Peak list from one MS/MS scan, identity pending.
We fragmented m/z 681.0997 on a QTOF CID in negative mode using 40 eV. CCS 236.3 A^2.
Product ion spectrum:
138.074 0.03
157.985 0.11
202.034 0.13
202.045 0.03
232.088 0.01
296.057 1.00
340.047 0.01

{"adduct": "[2M-H]-", "neutral_mass": "341.0533", "precursor_ion": "C30H25F4N2O8S2-", "formula": "C15H13F2NO4S", "rdbe": "9", "groups": "carboxylic acid, aniline nitrogen, sulfonamide, benzene ring, aryl fluoride", "smiles": "OC(=O)c1cc(S(=O)(=O)N(CC)c2cccc(F)c2)ccc1F"}
